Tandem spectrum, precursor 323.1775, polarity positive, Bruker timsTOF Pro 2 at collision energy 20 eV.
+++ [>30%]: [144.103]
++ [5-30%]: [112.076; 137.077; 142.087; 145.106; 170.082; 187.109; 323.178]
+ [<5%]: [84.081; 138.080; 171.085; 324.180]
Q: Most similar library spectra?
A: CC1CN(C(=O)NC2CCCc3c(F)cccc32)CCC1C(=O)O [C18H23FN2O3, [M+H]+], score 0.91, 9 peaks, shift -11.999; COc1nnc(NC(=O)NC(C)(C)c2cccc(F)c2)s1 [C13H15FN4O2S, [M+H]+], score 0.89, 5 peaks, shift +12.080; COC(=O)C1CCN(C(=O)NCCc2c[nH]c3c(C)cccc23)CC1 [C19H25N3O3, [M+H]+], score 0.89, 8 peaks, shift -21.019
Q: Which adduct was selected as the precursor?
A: [M+H]+
Q: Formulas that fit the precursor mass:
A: C19H27ClO2 (+0.8 ppm), C12H27ClN6S (-1.3 ppm), C17H23FN2O3 (+3.0 ppm), C14H28Cl2N4 (+3.5 ppm), C11H24FN6O2P (+6.2 ppm); 30 CHNOPSFCl formulas within 10 ppm
Q: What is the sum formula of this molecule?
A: C17H23FN2O3
Q: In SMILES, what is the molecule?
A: COC(=O)C1CCN(C(=O)NC(C)c2ccc(C)c(F)c2)CC1
Q: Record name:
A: methyl 1-{[1-(3-fluoro-4-methylphenyl)ethyl]carbamoyl}piperidine-4-carboxylate
